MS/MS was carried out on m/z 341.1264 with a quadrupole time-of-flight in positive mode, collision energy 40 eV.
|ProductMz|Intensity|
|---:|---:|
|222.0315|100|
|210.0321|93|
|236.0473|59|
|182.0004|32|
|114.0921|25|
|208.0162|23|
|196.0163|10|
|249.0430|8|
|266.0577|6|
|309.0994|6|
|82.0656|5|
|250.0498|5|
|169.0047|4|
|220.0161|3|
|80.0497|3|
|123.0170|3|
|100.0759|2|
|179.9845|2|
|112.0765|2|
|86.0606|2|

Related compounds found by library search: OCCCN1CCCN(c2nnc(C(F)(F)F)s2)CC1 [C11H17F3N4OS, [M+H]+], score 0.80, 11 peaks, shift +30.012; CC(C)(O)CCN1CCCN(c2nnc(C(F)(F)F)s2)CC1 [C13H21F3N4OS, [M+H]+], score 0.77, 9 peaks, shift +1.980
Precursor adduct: [M+H]+
Monoisotopic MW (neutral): 340.1181
Neutral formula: C12H19F3N4O2S
Structure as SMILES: COC(CN1CCCN(c2nnc(C(F)(F)F)s2)CC1)OC
